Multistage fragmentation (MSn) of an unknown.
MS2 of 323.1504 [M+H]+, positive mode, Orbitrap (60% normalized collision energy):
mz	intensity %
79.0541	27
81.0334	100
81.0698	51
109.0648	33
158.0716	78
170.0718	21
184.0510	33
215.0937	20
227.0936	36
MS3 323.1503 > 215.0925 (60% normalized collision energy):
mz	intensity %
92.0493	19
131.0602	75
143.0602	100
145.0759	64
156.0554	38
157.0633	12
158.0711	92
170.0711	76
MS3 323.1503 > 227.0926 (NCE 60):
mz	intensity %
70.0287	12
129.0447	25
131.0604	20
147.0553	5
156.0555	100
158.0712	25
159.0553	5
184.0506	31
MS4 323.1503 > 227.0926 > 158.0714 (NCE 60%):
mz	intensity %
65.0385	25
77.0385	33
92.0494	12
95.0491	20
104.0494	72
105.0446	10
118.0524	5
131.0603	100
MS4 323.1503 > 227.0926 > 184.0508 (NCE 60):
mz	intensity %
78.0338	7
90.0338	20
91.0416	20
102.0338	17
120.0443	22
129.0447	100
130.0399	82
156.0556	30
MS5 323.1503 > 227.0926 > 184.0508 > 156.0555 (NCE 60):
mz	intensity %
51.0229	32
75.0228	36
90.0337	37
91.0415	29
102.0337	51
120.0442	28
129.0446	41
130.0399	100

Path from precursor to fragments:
C18H19N4O2+ -(C7H8O)-> C11H11N4O+
C18H19N4O2+ -(C6H8O)-> C12H11N4O+ -(C3H3NO)-> C9H8N3+
C18H19N4O2+ -(C6H8O)-> C12H11N4O+ -(C2H5N)-> C10H6N3O+ -(CO)-> C9H6N3+
Q: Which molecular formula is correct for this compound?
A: C18H18N4O2
Q: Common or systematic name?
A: 4-(1H-benzimidazol-2-yl)-1-[1-(furan-2-yl)propan-2-yl]-5-imino-2,5-dihydro-1H-pyrrol-3-ol
Q: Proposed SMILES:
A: CC(Cc1ccco1)N1CC(O)=C(c2nc3ccccc3[nH]2)C1=N
